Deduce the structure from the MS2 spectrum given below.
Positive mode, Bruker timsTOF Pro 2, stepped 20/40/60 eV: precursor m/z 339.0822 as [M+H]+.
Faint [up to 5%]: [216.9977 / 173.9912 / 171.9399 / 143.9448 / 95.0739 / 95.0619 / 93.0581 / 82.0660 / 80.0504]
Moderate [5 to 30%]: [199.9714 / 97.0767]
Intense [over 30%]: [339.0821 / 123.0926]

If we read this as [M+H]+, the neutral should be 339.0822 - 1.0073 = 338.0749 Da.
Allowing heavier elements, C14H19BrN4O fits at +2.1 ppm (RDBE 7).
Top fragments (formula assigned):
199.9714 C7H7BrNO+, loss of C7H13N3
173.9912 C6H9BrN+, loss of C8H11N3O
171.9399 C5H3BrNO+, loss of C9H17N3
123.0926 C7H11N2+, loss of C7H9BrN2O
97.0767 C5H9N2+, loss of C9H11BrN2O
Fragment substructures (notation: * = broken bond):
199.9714 *C(=O)c1cc(Br)cn1CC
173.9912 *c1cc(Br)cn1CC
171.9399 *C(=O)c1cc(Br)cn1*
123.0926 *C(C)c1cnn(C)c1C
The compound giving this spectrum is 4-bromo-N-[1-(1,5-dimethyl-1H-pyrazol-4-yl)ethyl]-1-ethyl-1H-pyrrole-2-carboxamide, C14H19BrN4O, SMILES CCn1cc(Br)cc1C(=O)NC(C)c1cnn(C)c1C.
